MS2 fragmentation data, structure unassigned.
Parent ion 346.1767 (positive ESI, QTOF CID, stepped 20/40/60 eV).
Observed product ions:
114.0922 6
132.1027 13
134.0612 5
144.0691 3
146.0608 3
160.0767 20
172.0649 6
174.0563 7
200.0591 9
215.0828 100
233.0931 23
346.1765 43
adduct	[M+H]+
neutral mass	345.1689
precursor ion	C18H24N3O4+
fragments	215.0828 C12H11N2O2+, 200.0591 C11H8N2O2+, 132.1027 C6H14NO2+
formula	C18H23N3O4
rdbe	9
groups	amide, alcohol, methoxy, benzene ring, pyrrolidine, imidazole
smiles	COc1cccc(-c2nc(C(=O)N3CC(OC)CC3CO)c(C)[nH]2)c1
